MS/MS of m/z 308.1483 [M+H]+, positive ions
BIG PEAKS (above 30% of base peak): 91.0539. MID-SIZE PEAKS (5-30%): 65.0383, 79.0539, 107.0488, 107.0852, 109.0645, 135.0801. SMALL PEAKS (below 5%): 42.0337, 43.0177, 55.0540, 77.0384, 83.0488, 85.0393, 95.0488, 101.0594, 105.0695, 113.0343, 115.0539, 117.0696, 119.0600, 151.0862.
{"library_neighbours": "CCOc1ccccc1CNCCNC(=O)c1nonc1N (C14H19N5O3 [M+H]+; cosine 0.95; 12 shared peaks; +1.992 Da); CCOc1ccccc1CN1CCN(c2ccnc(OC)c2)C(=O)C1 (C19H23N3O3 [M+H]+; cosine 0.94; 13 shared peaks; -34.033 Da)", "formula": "C16H21NO5", "fragments": "135.0801 C9H11O+; 115.0539 C9H7+; 109.0645 C7H9O+; 107.0852 C8H11+; 107.0488 C7H7O+; 91.0539 C7H7+; 79.0539 C6H7+; 65.0383 C5H5+", "smiles": "CCOc1ccccc1CNC(=O)C1CC(C)C(C(=O)O)O1", "instrument": "Orbitrap ID-X", "collision_energy": "NCE 60"}
